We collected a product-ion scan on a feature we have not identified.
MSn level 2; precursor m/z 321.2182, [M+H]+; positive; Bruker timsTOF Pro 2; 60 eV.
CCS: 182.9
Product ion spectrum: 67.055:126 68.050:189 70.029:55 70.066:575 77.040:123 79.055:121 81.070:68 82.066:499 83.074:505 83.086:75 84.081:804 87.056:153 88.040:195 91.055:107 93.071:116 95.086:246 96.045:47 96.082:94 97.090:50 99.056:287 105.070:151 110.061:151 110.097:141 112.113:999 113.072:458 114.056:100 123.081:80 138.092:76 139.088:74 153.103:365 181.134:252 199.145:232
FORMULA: C18H28N2O3
SMILES: Cc1cc(C)cc(OCCNC(=O)N2CCCC(C(C)O)C2)c1
